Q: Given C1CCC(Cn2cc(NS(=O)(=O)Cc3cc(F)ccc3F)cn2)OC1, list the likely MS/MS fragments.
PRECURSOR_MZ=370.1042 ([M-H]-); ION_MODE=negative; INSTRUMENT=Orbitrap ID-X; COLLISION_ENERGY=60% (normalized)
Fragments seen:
ms2 = {63.9619: 100, 176.0622: 9, 61.9701: 8, 113.0203: 6, 61.9878: 3}
